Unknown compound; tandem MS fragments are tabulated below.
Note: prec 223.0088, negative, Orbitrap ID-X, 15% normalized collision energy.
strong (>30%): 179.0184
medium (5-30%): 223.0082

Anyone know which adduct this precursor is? [M-H]-. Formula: C7H7ClF2N2O2. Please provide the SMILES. Cc1c(Cl)c(C(F)F)nn1CC(=O)O.
